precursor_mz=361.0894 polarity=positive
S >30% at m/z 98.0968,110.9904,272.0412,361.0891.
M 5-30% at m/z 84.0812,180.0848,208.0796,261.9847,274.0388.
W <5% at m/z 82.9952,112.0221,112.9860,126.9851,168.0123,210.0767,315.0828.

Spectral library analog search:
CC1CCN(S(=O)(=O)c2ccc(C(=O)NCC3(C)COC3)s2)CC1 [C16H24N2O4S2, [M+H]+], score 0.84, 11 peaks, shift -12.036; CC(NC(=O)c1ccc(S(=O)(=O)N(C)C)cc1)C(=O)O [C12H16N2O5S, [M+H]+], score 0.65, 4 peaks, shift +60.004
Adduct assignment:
[M+H]+
Mass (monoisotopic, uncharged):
360.0814
Candidate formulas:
C10H8F4N10O (+0.7 ppm), C12H14F2N6O3S (+1.4 ppm), C14H20N2O5S2 (+2.1 ppm); 134 CHNOPSFCl formulas within 10 ppm
Proposed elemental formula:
C14H20N2O5S2
What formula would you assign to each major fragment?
272.0412 C11H14NO3S2+; 110.9904 C5H3OS+; 98.0968 C6H12N+
Assigned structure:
CC1CCN(S(=O)(=O)c2ccc(C(=O)NC(C)C(=O)O)s2)CC1
MS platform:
Bruker timsTOF Pro 2
Collision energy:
stepped 20/40/60 eV
Collision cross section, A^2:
186.7
